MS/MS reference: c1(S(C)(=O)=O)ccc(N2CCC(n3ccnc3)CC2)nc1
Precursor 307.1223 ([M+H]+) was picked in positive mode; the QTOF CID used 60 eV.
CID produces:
m/z 68.050 I 3
m/z 78.034 I 16
m/z 79.042 I 8
m/z 82.065 I 5
m/z 83.073 I 8
m/z 92.050 I 3
m/z 94.053 I 3
m/z 105.045 I 5
m/z 106.053 I 100
m/z 118.053 I 2
m/z 122.047 I 3
m/z 131.061 I 29
m/z 132.068 I 22
m/z 145.077 I 6
m/z 156.012 I 4
m/z 159.092 I 5
m/z 160.100 I 17
m/z 185.038 I 42
m/z 197.039 I 3
m/z 211.053 I 6
Collision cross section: 162.0
